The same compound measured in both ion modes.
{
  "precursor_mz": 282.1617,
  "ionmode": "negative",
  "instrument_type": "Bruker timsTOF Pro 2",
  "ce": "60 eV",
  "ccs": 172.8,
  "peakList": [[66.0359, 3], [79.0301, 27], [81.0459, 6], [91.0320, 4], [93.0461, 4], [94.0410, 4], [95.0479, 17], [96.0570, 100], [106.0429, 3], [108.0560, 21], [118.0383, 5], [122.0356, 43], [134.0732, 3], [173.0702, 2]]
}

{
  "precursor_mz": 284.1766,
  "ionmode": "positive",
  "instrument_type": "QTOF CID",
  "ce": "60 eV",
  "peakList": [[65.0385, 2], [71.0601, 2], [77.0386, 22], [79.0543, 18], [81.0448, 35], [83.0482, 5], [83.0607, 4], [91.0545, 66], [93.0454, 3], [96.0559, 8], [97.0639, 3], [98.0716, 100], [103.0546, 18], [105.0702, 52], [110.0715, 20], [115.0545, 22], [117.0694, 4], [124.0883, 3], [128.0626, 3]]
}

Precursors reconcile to 283.1690 from 282.1617 as [M-H]-, 283.1693 from 284.1766 as [M+H]+.
formula	C17H21N3O
fragments	from the [M+H]+ precursor, 105.0702 C8H9+, 98.0716 C4H8N3+, 91.0545 C7H7+, 81.0448 C4H5N2+, 77.0386 C6H5+
smiles	Cc1cnn(CC2CC2)c1NC(=O)CCc1ccccc1
